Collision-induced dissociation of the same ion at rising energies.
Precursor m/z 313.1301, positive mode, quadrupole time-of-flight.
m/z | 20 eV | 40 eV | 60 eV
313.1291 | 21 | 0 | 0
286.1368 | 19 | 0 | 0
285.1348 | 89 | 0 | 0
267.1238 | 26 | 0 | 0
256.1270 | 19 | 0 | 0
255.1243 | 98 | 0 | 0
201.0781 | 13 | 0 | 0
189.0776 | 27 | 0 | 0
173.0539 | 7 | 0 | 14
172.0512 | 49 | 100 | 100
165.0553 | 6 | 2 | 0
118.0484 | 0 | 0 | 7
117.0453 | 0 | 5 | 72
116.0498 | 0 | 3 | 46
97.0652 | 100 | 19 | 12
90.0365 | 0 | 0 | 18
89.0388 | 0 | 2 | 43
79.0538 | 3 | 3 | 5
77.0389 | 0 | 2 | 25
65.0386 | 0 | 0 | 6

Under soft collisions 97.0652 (C6H9O+) leads; under hard collisions 172.0512 (C9H6N3O+) leads.
adduct	[M+H-NH3]+
fragments	285.1348 C15H17N4O2+; 267.1238 C15H15N4O+; 255.1243 C14H15N4O+; 201.0781 C10H9N4O+; 189.0776 C9H9N4O+; 172.0512 C9H6N3O+; 117.0453 C7H5N2+; 97.0652 C6H9O+
formula	C16H19N5O3
smiles	NC(=O)C1(CNC(=O)c2cnn(-c3ccccc3)n2)CCOCC1
